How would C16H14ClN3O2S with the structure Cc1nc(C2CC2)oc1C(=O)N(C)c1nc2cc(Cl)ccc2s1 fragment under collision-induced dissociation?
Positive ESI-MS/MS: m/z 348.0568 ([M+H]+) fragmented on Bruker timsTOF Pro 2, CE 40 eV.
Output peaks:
94.066 653
122.061 999
150.055 280
183.963 40
263.005 36
CCS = 182.6
